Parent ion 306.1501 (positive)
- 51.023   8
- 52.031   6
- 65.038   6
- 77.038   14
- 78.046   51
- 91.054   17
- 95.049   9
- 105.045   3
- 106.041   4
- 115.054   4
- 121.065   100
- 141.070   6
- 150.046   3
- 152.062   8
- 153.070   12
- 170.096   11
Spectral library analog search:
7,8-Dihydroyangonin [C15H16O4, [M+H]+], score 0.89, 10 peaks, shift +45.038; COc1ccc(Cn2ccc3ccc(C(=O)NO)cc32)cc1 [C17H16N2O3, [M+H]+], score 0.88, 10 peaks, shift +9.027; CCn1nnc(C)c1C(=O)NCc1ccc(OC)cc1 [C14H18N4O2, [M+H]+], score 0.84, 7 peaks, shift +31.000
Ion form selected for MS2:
[M+H]+
What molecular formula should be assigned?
C20H19NO2
Q: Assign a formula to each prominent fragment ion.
121.065 C8H9O+, 91.054 C7H7+, 78.046 C6H6+
Hallmark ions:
121.065 = methoxybenzyl; 91.054 = benzyl/tropylium; 77.038 = phenyl
How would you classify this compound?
Benzenoids > Naphthalenes
Elucidated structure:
COc1ccc(CNC(=O)Cc2cccc3ccccc23)cc1
Name:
N-(4-methoxybenzyl)-2-(1-naphthyl)acetamide
MS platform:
Orbitrap ID-X, MSn scans merged into one pseudo-MS2
Energy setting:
merged NCE 20/30/40/60
